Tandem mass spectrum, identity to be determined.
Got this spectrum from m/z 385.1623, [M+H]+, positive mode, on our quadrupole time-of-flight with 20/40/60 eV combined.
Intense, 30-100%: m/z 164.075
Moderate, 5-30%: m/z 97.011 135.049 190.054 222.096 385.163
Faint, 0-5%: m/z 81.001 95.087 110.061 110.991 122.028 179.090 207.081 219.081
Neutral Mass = 384.1541
Precursor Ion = C18H29N2O3S2+
Fragments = 222.096 C12H16NOS+; 164.075 C6H14NO2S+; 97.011 C5H5S+
Formula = C18H28N2O3S2
Rdbe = 6
Groups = urea, thiophene
Smiles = CC1CN(C(=O)NCC2(c3cccs3)CCCCC2)CCS(=O)(=O)C1
